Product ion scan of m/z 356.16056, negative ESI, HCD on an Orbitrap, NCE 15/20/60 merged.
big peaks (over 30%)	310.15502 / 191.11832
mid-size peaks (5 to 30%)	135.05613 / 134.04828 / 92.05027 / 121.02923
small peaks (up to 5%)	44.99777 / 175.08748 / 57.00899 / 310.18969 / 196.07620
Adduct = [M+HCOO]-
Neutral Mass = 311.1634
Formula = C18H21N3O2
Fragments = 310.15502 C18H20N3O2-, 191.11832 C11H15N2O-, 135.05613 C7H7N2O-, 134.04828 C7H6N2O-, 92.05027 C6H6N-
Name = 2-benzoyl-2-tert-butyl-N-phenylhydrazinecarboxamide
Smiles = CC(C)(C)N(NC(=O)Nc1ccccc1)C(=O)c1ccccc1
